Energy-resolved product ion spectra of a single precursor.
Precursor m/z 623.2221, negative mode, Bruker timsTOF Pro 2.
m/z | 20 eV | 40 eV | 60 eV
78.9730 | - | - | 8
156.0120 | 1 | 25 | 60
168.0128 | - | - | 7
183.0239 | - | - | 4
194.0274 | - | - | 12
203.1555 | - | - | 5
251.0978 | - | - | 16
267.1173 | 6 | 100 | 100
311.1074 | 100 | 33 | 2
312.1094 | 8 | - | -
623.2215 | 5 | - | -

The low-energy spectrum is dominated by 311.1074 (C14H19N2O4S-), the high-energy spectrum by 267.1173 (C13H19N2O2S-).
1. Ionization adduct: [2M-H]-
2. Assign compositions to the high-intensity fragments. 311.1074 C14H19N2O4S-; 267.1173 C13H19N2O2S-; 194.0274 C9H8NO2S-; 156.0120 C6H6NO2S-
3. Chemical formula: C14H20N2O4S
4. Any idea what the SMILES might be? NS(=O)(=O)c1ccc(N2CCCCCCC2)c(C(=O)O)c1
